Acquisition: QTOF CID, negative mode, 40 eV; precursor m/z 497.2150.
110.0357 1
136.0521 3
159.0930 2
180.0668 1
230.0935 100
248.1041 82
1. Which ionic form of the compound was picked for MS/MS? [2M-H]-
2. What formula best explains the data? C12H15N3O3
3. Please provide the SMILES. O=C(NC1CC2CC(C(=O)O)CC21)c1ccn[nH]1
